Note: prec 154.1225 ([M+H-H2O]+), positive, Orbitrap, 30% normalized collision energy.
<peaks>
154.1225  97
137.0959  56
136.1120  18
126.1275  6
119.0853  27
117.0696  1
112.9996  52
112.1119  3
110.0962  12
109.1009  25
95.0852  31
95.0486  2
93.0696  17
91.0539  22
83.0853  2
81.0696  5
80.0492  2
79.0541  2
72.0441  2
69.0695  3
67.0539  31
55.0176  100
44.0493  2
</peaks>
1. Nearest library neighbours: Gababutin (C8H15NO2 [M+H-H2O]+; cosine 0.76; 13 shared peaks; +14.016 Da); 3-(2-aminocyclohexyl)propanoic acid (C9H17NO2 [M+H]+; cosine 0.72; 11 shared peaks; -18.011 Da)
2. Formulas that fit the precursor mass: C9H17NO2 (-0.8 ppm)
3. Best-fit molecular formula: C9H17NO2
4. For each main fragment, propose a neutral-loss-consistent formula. 137.0959 C9H13O+; 119.0853 C9H11+; 95.0852 C7H11+; 67.0539 C5H7+; 55.0176 C3H3O+
5. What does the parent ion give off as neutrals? H3N (ammonia) to 137.0959
6. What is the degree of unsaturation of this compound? 2
7. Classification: Amino acids, peptides, and analogues
8. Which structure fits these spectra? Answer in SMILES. NCC1(CC(=O)O)CCCCC1
9. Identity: gabapentin
